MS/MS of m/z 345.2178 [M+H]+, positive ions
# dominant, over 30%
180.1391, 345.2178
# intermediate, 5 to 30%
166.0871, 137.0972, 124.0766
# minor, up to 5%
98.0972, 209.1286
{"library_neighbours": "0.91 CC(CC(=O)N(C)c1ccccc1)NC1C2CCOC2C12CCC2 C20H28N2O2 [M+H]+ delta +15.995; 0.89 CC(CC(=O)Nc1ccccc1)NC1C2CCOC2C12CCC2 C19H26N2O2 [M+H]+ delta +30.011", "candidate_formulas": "C12H30ClFN6O2 (+0.7 ppm), C20H28N2O3 (+1.5 ppm), C14H30F2N2O5 (-5.1 ppm); 27 CHNOPSFCl formulas within 10 ppm", "formula": "C20H28N2O3", "smiles": "COc1ccccc1NC(=O)CC(C)NC1C2CCOC2C12CCC2", "instrument": "Bruker timsTOF Pro 2", "collision_energy": "20 eV", "ccs": "191.2"}
